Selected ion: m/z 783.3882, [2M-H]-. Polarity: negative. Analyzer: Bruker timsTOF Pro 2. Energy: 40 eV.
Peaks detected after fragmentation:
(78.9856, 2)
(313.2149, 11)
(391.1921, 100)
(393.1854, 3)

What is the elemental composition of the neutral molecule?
C17H32N2O6S
Candidate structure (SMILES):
C(C(=O)O)N(CC1CN(CCOC2CCCCC2C)CCO1)S(C)(=O)=O
